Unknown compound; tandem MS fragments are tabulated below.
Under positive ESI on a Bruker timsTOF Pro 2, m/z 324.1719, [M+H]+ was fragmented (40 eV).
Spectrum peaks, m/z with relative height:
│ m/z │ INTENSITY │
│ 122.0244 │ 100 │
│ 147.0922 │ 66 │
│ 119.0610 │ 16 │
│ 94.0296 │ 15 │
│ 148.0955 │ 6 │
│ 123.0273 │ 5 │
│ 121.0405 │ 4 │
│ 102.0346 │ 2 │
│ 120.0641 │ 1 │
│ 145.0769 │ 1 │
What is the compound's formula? C19H21N3O2
2D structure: C#Cc1ccnc(N(CC)C(=O)c2cccnc2OCC(C)C)c1
